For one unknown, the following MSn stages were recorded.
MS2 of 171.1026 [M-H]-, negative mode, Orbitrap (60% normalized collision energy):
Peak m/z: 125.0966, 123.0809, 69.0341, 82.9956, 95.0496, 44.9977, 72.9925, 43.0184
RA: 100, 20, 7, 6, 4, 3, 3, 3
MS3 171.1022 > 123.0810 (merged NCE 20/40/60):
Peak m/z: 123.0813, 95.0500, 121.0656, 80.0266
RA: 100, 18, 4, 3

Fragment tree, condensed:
C9H15O3- -(CH4O2)-> C8H11O-
1. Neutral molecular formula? C9H16O3
2. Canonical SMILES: C1CCC(CC(O)C(=O)O)CC1
